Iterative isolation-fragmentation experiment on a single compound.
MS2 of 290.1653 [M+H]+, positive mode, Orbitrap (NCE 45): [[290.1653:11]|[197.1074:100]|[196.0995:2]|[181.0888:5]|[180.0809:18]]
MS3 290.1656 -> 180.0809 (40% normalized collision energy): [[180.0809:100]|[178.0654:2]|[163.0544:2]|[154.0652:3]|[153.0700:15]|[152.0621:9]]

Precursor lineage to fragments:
C19H20N3+ -(C6H10N2)-> C13H10N+
Formula: C19H19N3
Class: Benzenoids > Triphenyl compounds
Smiles: Nc1ccc(C(c2ccc(N)cc2)c2ccc(N)cc2)cc1
